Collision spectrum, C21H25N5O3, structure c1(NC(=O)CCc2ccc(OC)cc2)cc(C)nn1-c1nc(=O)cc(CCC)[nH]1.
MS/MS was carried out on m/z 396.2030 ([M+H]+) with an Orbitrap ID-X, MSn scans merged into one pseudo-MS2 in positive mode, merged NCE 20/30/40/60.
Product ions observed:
68.013 2 [C3H2NO+]
69.008 8
78.046 3 [C6H6+]
81.045 3 [C4H5N2+]
98.071 24 [C4H8N3+]
121.065 12 [C8H9O+]
137.071 9 [C7H9N2O+]
145.065 3 [C10H9O+]
234.135 100 [C11H16N5O+]
242.129 4 [C14H16N3O+]
396.204 11 [C21H26N5O3+]
